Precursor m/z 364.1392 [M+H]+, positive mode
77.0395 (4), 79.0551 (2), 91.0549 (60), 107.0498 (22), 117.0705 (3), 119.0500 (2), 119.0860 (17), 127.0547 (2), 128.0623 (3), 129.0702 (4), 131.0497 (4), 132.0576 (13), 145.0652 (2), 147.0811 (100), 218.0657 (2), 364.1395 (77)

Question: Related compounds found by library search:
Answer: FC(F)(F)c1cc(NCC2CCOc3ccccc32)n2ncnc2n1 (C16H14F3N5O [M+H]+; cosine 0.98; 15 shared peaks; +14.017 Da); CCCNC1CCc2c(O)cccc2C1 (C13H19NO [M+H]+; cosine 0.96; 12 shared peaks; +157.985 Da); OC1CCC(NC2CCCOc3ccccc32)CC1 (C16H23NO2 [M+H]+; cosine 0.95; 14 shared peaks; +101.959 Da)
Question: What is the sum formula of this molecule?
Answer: C17H16F3N5O
Question: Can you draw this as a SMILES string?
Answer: c1(NCC2CCOc3ccccc32)cc(C)nc2nc(C(F)(F)F)nn12
Question: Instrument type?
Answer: Bruker timsTOF Pro 2
Question: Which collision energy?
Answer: 20/40/60 eV combined
